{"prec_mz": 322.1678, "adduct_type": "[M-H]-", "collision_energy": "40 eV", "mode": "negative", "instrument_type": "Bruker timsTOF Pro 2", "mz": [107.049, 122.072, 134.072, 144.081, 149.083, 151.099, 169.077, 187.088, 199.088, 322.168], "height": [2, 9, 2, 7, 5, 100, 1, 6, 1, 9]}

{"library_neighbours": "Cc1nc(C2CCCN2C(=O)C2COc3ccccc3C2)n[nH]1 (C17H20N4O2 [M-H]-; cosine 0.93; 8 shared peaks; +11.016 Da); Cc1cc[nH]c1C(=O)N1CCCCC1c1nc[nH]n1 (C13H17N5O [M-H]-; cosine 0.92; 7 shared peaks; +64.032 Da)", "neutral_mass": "323.1746", "candidate_formulas": "C18H21N5O (+1.4 ppm), C12H23F2N5O3 (-5.6 ppm), C13H27FN3O3P (-7.2 ppm); 23 CHNOPSFCl formulas within 10 ppm", "formula": "C18H21N5O", "fragments": "151.099 C7H11N4-, 144.081 C10H10N-, 122.072 C6H8N3-", "smiles": "Cc1ccc2[nH]c(C(=O)N3CCC(c4nnc[nH]4)CC3)cc2c1C", "name": "4,5-dimethyl-2-[4-(4H-1,2,4-triazol-3-yl)piperidine-1-carbonyl]-1H-indole"}
